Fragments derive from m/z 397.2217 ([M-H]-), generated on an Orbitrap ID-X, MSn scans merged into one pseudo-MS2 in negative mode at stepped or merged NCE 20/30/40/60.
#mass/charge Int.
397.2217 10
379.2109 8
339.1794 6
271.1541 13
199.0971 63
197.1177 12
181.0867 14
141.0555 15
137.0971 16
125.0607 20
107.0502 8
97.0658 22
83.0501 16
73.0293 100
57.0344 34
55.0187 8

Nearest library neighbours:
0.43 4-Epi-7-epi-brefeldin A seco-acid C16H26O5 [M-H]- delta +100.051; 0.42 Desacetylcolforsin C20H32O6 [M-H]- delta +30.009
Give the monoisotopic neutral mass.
398.2305
Molecular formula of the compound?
C21H34O7
Compound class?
Organic acids and derivatives > Carboxylic acids and derivatives > Dicarboxylic acids and derivatives
Suggested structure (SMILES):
CCC(CC1CCC(C(C)C(=O)O)O1)OC(=O)C(C)C1CCC(CC(C)=O)O1
